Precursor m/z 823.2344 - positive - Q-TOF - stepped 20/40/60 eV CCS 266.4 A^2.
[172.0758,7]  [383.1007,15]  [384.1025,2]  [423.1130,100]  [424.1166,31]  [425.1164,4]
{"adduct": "[2M+Na]+", "formula": "C21H18F2N2O4", "fragments": "172.0758 C11H10NO+", "smiles": "O=C(NC1CCN(c2ccccc2OC(F)F)C1)c1cc(=O)c2ccccc2o1", "name": "N-{1-[2-(difluoromethoxy)phenyl]pyrrolidin-3-yl}-4-oxo-4H-chromene-2-carboxamide"}
